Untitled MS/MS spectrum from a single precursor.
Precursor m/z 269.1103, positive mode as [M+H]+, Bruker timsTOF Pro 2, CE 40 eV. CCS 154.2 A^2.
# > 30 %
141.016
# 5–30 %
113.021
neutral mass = 268.1023
precursor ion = C13H15F2N2O2+
fragments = 141.016 C7H3F2O+, 113.021 C6H3F2+
formula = C13H14F2N2O2
rdbe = 7
groups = amide, benzene ring, pyrrolidine, aryl fluoride
smiles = CC1CN(C(=O)c2ccc(F)cc2F)CC1C(N)=O
